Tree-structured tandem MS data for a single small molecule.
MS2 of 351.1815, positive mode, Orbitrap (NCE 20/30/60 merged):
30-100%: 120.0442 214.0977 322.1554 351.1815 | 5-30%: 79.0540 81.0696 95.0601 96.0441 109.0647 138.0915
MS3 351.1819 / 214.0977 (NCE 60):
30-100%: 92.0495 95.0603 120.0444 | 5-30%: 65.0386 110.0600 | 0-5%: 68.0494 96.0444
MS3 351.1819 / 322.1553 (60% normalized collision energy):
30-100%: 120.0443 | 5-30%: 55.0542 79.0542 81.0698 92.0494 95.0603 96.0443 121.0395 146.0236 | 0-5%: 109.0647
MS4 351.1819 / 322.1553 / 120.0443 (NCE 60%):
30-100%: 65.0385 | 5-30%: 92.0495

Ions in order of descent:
C20H23N4O2+, minus C8H11NO gives C12H12N3O+
C20H23N4O2+, minus CH3N gives C19H20N3O2+, minus C12H14N2O gives C7H6NO+
1. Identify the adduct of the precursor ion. [M+H]+
2. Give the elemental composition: C20H22N4O2
3. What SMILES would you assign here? c1(NC(=O)c2ccc(NC(=O)C3CC34CCNCC4)cc2)cccnc1
